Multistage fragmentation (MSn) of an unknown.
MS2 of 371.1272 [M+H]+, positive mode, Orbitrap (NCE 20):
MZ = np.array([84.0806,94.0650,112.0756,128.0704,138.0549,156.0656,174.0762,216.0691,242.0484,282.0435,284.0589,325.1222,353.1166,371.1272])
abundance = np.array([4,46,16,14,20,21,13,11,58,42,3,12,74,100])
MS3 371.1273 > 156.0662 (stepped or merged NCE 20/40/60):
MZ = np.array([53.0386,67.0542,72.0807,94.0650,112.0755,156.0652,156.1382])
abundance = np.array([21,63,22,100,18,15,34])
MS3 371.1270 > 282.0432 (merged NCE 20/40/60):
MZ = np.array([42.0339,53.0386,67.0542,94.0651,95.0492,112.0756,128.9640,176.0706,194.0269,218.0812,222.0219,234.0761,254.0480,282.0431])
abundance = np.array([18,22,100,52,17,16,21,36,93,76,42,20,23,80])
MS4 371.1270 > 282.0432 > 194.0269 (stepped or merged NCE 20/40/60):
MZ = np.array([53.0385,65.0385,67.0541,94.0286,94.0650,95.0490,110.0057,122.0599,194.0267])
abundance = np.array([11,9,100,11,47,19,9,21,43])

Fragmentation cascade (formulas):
C16H23N2O6S+ -(C9H13NO3S)-> C7H10NO3+
C16H23N2O6S+ -(C4H11NO)-> C12H12NO5S+ -(C3H4O3)-> C9H8NO2S+
Empirical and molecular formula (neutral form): C16H22N2O6S
Which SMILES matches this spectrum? Cc1oc(C(=O)N2CCCC(C(=O)O)C2)cc1S(=O)(=O)N1CCCC1
